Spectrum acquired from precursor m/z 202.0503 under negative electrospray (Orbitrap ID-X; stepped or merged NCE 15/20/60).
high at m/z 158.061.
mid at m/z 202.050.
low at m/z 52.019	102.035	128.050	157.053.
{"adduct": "[M-H]-", "neutral_mass": "203.0582", "formula": "C11H9NO3", "precursor_ion": "C11H8NO3-", "smiles": "O=C(O)Cn1ccc(=O)c2ccccc21"}
